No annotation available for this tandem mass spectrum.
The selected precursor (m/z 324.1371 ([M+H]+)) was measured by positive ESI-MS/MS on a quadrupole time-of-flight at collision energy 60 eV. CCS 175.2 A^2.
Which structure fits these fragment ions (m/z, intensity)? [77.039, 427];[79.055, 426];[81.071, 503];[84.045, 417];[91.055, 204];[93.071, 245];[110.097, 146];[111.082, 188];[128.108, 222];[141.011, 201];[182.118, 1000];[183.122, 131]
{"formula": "C17H22ClNO3", "name": "2-(2-chlorophenoxy)-1-{7-oxa-2-azaspiro[3.5]nonan-2-yl}butan-1-one", "smiles": "CCC(Oc1ccccc1Cl)C(=O)N1CC2(CCOCC2)C1"}
